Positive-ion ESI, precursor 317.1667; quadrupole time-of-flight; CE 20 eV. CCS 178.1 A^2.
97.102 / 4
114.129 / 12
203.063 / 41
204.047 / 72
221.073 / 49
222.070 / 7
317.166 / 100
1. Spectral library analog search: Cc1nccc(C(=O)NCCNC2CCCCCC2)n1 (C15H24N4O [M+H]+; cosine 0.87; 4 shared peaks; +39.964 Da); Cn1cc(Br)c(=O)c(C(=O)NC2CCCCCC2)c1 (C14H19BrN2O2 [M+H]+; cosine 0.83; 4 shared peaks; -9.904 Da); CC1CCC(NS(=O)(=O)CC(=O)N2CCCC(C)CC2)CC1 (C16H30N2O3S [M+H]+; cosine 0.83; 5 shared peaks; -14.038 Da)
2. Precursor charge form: [M+H]+
3. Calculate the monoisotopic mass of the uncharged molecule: 316.1587
4. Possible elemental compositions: C19H25O2P (+0.7 ppm), C13H24F4N2S (-0.7 ppm), C18H21FN2O2 (+2.3 ppm), C18H24N2OS (-4.8 ppm), C15H22F6 (-10.0 ppm); 34 CHNOPSFCl formulas within 10 ppm
5. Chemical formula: C18H21FN2O2
6. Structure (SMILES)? Cc1cc(F)cc2c(=O)c(C(=O)NC3CCCC3(C)C)c[nH]c12
